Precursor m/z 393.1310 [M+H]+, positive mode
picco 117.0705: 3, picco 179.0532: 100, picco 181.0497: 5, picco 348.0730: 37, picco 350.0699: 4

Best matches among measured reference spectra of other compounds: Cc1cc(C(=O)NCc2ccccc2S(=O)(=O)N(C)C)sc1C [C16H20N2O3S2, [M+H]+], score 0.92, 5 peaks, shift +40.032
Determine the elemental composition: C19H24N2O3S2
Major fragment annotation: 348.0730 C17H18NO3S2+, 179.0532 C10H11OS+
Which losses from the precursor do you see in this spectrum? C2H7N (dimethylamine or ethylamine) to 348.0730
Functional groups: amide, sulfonamide, benzene ring, thiophene
Structure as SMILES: CN(C)S(=O)(=O)c1ccccc1CNC(=O)c1cc2c(s1)CCCCC2
Chemical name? N-{[2-(dimethylsulfamoyl)phenyl]methyl}-4H,5H,6H,7H,8H-cyclohepta[b]thiophene-2-carboxamide
MS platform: Bruker timsTOF Pro 2
CE: 20/40/60 eV combined
CCS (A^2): 194.5
